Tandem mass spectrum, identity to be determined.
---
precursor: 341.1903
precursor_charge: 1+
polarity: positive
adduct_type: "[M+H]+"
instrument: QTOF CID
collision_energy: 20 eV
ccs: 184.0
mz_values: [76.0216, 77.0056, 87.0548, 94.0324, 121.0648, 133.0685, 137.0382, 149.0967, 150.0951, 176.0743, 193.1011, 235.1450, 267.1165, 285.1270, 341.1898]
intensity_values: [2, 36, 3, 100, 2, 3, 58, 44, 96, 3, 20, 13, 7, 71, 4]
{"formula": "C17H28N2O3S", "smiles": "CCOc1cccc(C(C)NC(=O)NCCS(=O)C(C)(C)C)c1"}
